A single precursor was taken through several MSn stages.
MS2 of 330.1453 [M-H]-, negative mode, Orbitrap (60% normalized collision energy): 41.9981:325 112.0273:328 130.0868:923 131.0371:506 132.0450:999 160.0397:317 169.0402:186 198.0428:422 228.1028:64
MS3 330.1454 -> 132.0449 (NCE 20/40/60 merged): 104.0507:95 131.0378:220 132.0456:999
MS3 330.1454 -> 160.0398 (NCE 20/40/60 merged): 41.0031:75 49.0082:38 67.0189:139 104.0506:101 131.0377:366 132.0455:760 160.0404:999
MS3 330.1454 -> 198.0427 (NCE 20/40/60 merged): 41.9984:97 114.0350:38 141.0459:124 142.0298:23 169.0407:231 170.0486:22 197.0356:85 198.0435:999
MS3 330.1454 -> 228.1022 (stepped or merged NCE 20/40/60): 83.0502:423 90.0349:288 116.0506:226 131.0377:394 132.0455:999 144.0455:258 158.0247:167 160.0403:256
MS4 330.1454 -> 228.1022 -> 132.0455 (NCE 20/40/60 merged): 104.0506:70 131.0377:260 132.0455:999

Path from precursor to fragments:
C17H20N3O4- -(C9H14N2O3)-> C8H6NO-
C17H20N3O4- -(C8H14N2O2)-> C9H6NO2-
C17H20N3O4- -(C6H14NO2)-> C11H6N2O2-
Composition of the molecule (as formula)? C17H21N3O4
Which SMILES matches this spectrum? CNC(=O)C(CC(C)C)NC(=O)c1ccc(-c2ccco2)[nH]c1=O
